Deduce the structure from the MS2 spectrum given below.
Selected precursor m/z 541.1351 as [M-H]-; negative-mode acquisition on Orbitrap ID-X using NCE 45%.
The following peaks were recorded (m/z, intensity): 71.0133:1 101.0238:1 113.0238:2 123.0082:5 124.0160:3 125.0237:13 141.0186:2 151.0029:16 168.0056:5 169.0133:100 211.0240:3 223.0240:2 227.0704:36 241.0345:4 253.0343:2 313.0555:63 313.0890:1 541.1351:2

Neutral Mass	542.1424
Fragments	313.0555 C13H13O9-; 241.0345 C10H9O7-; 227.0704 C14H11O3-; 169.0133 C7H5O5-; 168.0056 C7H4O5-; 151.0029 C7H3O4-; 125.0237 C6H5O3-; 123.0082 C6H3O3-
Diagnostic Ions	169.0133 = gallate
Formula	C27H26O12
Rdbe	15
Np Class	Shikimates and Phenylpropanoids; Stilbenoids; Monomeric stilbenes
Groups	ester; phenol; alcohol; glycoside; benzene ring
Smiles	O=C(OCC1OC(Oc2ccc(C=Cc3cc(O)cc(O)c3)cc2)C(O)C(O)C1O)c1cc(O)c(O)c(O)c1
Name	Resveratrol 4'-(6-galloylglucoside)
